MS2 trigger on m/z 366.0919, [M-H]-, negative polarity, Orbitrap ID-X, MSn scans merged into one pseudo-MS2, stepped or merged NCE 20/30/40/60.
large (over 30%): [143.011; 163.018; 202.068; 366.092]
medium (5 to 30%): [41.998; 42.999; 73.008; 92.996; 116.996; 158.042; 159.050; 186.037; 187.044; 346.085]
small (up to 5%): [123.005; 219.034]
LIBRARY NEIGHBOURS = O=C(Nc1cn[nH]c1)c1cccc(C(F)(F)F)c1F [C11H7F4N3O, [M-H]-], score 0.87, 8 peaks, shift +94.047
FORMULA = C17H14BF4NO3
CLASS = Benzene and substituted derivatives / Trifluoromethylbenzenes
SMILES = CC1(C)OB(O)c2cc(NC(=O)c3ccc(F)cc3C(F)(F)F)ccc21
NAME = Acoziborole
